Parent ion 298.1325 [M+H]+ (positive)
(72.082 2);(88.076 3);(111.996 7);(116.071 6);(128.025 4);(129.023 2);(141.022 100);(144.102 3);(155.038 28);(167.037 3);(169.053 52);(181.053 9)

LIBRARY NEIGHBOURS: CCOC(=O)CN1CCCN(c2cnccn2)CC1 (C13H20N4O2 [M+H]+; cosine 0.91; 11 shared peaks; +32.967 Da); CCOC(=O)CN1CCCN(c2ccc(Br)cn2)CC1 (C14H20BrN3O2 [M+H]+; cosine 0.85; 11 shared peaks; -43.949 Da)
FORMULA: C14H20ClN3O2
GROUPS: ester; tertiary amine; pyridine; aryl chloride
SMILES: CCOC(=O)CN1CCCN(c2ncccc2Cl)CC1
INSTRUMENT: Bruker timsTOF Pro 2
COLLISION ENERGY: 40 eV
CCS: 165.1
